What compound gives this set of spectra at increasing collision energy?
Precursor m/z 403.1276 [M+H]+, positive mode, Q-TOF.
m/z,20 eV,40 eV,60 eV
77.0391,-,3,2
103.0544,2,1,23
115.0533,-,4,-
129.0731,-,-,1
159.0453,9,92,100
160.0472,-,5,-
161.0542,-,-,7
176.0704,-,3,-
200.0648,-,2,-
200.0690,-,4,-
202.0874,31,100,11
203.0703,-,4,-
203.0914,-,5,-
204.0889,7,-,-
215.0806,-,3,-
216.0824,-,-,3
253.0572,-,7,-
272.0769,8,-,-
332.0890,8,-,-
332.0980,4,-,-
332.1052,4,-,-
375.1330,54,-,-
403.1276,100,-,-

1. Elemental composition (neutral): C21H17F3N2O3
2. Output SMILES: Cc1ccc2oc(C(=O)N3CCNC(=O)C3c3ccc(C(F)(F)F)cc3)cc2c1
